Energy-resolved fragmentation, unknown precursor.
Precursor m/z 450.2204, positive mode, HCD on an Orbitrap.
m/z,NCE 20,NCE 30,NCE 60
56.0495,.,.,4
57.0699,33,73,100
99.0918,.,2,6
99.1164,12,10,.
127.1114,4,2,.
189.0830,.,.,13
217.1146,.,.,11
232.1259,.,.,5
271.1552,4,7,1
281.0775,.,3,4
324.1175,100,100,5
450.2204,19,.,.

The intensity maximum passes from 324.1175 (C15H19FN3O2S+) at low energy to 57.0699 (C4H9+) at high energy.
{"adduct": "[M+H]+", "formula": "C23H32FN3O3S", "name": "1-{4-[5-(4-FLUOROPHENYL)-4-METHYL-1,1-DIOXIDO-3-ISOTHIAZOLYL]-1,4-DIAZEPAN-1-YL}-2-PROPYL-1-PENTANONE", "smiles": "CCCC(CCC)C(=O)N1CCCN(C2=NS(=O)(=O)C(c3ccc(F)cc3)=C2C)CC1"}
